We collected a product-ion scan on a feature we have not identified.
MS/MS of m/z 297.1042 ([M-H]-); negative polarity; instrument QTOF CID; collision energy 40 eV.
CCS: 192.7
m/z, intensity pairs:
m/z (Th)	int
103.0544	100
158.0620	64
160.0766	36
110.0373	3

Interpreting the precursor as [M-H]- gives M = 297.1042 + 1.0073, i.e. 298.1115 Da.
A 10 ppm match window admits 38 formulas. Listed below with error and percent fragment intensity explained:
C7H13F3N8O2 +0.4 ppm, 100%
C17H15FN2O2 -0.9 ppm, 100%
C12H16ClFN6 +1.9 ppm, 100%
C10H12F2N8O +4.2 ppm, 100%
C14H16F2N2O3 -4.8 ppm, 100%
Product-ion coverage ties C17H15FN2O2 with C7H13F3N8O2; formula assigned as C17H15FN2O2 (-0.9 ppm, RDBE 11).
Annotated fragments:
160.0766 C10H10NO-, loss of C7H4FNO
103.0544 C8H7-, loss of C9H7FN2O2
Spectrum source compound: CN1CC(C(=O)Nc2ccc(F)cc2)c2ccccc2C1=O, C17H15FN2O2.
